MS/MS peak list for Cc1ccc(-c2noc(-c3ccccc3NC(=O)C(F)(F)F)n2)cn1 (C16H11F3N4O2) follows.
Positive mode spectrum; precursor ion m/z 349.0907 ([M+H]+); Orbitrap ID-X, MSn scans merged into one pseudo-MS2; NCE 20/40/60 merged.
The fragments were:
135.0550 100
349.0905 72 C16H12F3N4O2+
119.0602 23 C7H7N2+
93.0572 16
134.0711 10 C7H8N3+
53.0385 10
65.0385 6
66.0463 6
92.0494 5 C6H6N+
80.0493 4 C5H6N+
216.0267 4
105.0446 4
